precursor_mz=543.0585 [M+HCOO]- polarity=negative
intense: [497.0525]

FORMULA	C20H20ClFN4O4S2
FRAGMENTS	497.0525 C20H19ClFN4O4S2-
SMILES	CCc1nc(-c2csc(S(=O)(=O)N3CCCC(C(=O)Nc4ccc(F)c(Cl)c4)C3)c2)no1
INSTRUMENT	Orbitrap ID-X
COLLISION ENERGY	15% (normalized)
